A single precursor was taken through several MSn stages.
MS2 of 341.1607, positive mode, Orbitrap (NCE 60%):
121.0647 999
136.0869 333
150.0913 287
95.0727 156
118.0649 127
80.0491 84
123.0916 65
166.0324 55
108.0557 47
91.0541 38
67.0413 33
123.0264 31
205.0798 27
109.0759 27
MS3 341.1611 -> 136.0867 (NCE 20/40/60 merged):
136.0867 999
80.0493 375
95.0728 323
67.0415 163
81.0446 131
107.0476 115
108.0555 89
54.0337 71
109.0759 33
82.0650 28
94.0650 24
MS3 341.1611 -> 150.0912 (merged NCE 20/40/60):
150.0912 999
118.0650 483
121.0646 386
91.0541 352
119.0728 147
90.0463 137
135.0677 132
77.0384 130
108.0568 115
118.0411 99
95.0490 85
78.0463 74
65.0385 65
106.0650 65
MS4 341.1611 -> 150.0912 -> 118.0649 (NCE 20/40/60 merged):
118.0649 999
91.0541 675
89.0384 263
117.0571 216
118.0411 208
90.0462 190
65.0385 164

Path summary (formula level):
C18H21N4O3+ -(C11H11NO3)-> C7H10N3+
C18H21N4O3+ -(C9H9N3O2)-> C9H12NO+ -(CH4O)-> C8H8N+
{"adduct": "[M+H]+", "formula": "C18H20N4O3", "smiles": "COc1ccc(CC(=O)NCc2nc(-c3cccn3CC)no2)cc1"}
